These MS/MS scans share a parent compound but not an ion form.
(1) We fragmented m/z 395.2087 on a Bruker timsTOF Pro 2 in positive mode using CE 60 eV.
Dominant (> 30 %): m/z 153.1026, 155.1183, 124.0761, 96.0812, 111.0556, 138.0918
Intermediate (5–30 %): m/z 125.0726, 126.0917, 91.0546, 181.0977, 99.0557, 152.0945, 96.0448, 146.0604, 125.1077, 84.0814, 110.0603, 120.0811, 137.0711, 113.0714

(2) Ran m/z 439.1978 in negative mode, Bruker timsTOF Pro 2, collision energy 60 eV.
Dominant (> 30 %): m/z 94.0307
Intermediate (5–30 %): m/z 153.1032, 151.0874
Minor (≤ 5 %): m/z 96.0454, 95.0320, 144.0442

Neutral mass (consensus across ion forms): 394.2014 from 395.2087 as [M+H]+; 394.1996 from 439.1978 as [M+HCOO]-
{"formula": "C22H26N4O3", "fragments": "from the [M+H]+ precursor, 155.1183 C8H15N2O+, 153.1026 C8H13N2O+, 124.0761 C7H10NO+, 111.0556 C5H7N2O+, 96.0812 C6H10N+", "smiles": "N1(C)CC2C(CCCN2C(=O)NCc2ccc(Cn3ccccc3=O)cc2)C1=O"}
